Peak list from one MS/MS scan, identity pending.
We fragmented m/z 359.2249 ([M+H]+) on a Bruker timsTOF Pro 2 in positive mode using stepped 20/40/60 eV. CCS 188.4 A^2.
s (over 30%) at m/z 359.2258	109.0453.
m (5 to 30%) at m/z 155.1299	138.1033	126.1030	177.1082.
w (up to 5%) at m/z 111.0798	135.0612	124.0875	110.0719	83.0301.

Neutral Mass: 358.2169
Diagnostic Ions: 109.0453 = fluorobenzyl
Formula: C20H27FN4O
Groups: amide; benzene ring; aryl fluoride
Smiles: CC(C)c1nnc(CNC(=O)C2(c3ccc(F)cc3)CCCCC2)n1C
